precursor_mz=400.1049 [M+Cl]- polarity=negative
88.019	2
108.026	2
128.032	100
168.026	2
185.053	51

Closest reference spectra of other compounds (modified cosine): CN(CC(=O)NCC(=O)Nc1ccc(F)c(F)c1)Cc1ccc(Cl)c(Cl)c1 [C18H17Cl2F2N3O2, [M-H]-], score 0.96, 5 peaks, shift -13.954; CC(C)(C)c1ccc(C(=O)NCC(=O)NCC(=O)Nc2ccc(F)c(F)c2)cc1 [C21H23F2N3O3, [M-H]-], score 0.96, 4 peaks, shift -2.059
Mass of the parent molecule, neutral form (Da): 365.1351
State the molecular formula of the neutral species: C18H18F3N3O2
Which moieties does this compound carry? amide, tertiary amine, benzene ring, aryl fluoride
Which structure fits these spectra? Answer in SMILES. CN(CC(=O)NCC(=O)Nc1ccc(F)c(F)c1)Cc1ccccc1F
Which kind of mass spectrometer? Bruker timsTOF Pro 2
CE: 60 eV
CCS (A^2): 189.2
